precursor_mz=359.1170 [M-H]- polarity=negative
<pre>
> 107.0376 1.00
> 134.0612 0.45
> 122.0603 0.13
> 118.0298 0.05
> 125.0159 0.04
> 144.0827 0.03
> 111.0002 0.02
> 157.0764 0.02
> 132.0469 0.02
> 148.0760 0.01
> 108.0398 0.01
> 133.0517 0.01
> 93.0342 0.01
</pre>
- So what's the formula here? C19H21ClN2O3
- Can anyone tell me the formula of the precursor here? C19H20ClN2O3-
- Can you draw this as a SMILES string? COc1ccccc1N1CCN(Cc2c(Cl)cccc2C(=O)O)CC1
- Which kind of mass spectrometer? Bruker timsTOF Pro 2
- Which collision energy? 40 eV
- CCS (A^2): 190.0
